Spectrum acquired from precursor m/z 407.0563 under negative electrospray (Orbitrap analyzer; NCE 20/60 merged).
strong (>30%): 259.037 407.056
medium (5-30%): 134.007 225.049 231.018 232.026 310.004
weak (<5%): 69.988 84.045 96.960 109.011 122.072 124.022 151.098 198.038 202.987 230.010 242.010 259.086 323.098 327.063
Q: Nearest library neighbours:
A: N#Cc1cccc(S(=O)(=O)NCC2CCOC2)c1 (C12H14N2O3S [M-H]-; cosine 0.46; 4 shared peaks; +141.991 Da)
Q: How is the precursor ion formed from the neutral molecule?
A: [M-H]-
Q: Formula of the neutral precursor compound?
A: C18H20N2O3S3
Q: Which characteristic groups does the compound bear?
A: amide; aniline nitrogen; sulfonamide; thioether; benzene ring; thiophene
Q: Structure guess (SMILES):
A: CSc1ccccc1NS(=O)(=O)c1cc2c(s1)CCN(C(=O)C1CC1)C2
Q: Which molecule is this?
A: 5-CYCLOPROPANECARBONYL-N-[2-(METHYLSULFANYL)PHENYL]-4H,5H,6H,7H-THIENO[3,2-C]PYRIDINE-2-SULFONAMIDE
